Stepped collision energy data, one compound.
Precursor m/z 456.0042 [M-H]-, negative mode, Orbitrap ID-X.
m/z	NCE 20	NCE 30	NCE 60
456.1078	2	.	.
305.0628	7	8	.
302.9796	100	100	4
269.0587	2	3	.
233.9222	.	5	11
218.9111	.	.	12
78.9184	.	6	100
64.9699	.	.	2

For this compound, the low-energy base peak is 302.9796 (C10H12BrN2O2S-) and the high-energy base peak is 78.9184 (Br-).
- Predicted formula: C17H20BrN3O3S2
- Putative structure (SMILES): CC(NC(=O)N1CCN(S(=O)(=O)c2cccc(Br)c2)CC1)c1cccs1
